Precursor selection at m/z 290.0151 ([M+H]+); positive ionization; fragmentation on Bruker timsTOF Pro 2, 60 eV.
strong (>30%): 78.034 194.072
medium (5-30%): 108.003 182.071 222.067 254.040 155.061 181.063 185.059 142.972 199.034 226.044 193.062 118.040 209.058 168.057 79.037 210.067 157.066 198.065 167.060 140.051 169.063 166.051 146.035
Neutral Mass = 289.0077
Candidate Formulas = C13H8ClN3OS (+0.6 ppm), C10H3N5O6 (-1.8 ppm), C11H13ClNO2PS (-5.2 ppm), C9H14Cl2FNO2S (-9.7 ppm); 49 CHNOPSFCl formulas within 10 ppm
Formula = C13H8ClN3OS
Fragments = 254.040 C13H8N3OS+, 226.044 C12H8N3S+, 142.972 C6H4ClS+, 118.040 C6H4N3+, 108.003 C6H4S+
Smiles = O=c1[nH]c(C=Cc2ccc(Cl)s2)nc2cnccc12
Name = 2-[2-(5-chlorothiophen-2-yl)ethenyl]-3H,4H-pyrido[3,4-d]pyrimidin-4-one
